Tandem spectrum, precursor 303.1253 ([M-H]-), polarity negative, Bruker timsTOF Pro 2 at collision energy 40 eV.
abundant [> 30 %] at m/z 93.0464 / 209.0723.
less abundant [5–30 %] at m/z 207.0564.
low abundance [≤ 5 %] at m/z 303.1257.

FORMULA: C18H16N4O
FRAGMENTS: 209.0723 C13H9N2O-; 207.0564 C13H7N2O-; 93.0464 C5H5N2-
GROUPS: amide; benzene ring; pyridine
SMILES: Cc1cc(C(=O)Nc2ccc(Cc3ccncc3)cc2)cnn1
